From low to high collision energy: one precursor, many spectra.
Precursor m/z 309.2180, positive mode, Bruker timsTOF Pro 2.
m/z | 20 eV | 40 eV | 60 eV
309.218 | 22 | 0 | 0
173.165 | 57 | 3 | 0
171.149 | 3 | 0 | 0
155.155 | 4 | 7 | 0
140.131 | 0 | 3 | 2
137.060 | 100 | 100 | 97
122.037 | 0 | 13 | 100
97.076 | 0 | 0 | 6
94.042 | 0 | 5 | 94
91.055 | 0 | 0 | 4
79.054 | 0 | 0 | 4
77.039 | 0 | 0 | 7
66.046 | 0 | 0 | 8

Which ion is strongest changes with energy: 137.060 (C8H9O2+) at the low end, 122.037 (C7H6O2+) at the high end.
1. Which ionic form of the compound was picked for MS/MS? [M+H]+
2. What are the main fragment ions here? 173.165 C9H21N2O+; 137.060 C8H9O2+; 122.037 C7H6O2+; 94.042 C6H6O+
3. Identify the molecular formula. C17H28N2O3
4. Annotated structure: COc1cc(CN2CCN(CC(C)(C)O)CC2C)ccc1O
5. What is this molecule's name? 4-{[4-(2-hydroxy-2-methylpropyl)-2-methylpiperazin-1-yl]methyl}-2-methoxyphenol
